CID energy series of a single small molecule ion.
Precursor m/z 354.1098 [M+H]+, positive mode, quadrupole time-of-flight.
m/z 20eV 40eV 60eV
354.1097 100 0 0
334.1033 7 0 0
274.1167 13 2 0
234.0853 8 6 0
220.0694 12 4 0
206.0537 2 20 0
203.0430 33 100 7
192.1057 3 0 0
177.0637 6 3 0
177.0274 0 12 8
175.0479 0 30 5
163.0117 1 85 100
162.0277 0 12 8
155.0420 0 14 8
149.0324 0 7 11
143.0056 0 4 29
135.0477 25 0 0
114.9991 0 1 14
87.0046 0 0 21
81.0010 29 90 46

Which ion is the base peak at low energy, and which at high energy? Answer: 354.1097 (C13H19F3N3O3S+) and 163.0117 (C5H2F3N2O+), respectively.
{"fragments": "274.1167 C12H15F3N3O+; 220.0694 C8H9F3N3O+; 206.0537 C7H7F3N3O+; 203.0430 C8H6F3N2O+; 177.0274 C6H4F3N2O+; 175.0479 C7H6F3N2+; 163.0117 C5H2F3N2O+; 162.0277 C5H3F3N3+", "formula": "C13H18F3N3O3S", "smiles": "CC(CCS(C)(=O)=O)NC(=O)c1cc(C(F)(F)F)nn1C1CC1"}
